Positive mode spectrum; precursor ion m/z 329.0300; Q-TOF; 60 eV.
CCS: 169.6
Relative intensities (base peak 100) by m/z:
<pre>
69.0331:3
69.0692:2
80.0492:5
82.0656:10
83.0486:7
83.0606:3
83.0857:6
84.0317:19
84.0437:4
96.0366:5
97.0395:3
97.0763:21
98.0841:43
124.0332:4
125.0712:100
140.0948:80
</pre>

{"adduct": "[M+H]+", "neutral_mass": "328.0223", "formula": "C13H14BrFN2O2", "smiles": "CC(C)(C)c1nnc(COc2ccc(Br)cc2F)o1"}
